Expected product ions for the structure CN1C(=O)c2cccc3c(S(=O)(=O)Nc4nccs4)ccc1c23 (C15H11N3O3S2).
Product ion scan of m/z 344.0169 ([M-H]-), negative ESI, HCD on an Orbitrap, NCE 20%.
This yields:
344.0159:100% = C15H10N3O3S2-
246.0219:37% = C12H8NO3S-
280.0541:8%
246.0669:3%
